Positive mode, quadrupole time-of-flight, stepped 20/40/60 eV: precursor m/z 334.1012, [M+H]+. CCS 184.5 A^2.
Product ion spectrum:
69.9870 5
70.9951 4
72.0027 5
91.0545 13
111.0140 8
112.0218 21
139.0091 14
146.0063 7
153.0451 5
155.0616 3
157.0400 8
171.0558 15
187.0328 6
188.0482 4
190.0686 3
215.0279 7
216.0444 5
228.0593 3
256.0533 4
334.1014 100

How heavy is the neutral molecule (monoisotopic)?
333.0936
Give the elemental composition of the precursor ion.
C19H16N3OS+
For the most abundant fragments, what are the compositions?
256.0533 C13H10N3OS+, 215.0279 C11H7N2OS+, 190.0686 C11H12NS+, 187.0328 C10H7N2S+, 139.0091 C6H5NOS+, 112.0218 C5H6NS+, 111.0140 C5H5NS+, 91.0545 C7H7+
How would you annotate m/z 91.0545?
C7H7+
Which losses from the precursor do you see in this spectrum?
C6H6 (benzene) to 256.0533
Do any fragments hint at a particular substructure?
91.0545 = benzyl/tropylium
State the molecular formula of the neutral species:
C19H15N3OS
What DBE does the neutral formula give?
14
Predicted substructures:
amide; nitrile; benzene ring; thiazole
Translate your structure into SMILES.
Cc1nc(Cc2ccccc2)sc1C(=O)Nc1cccc(C#N)c1
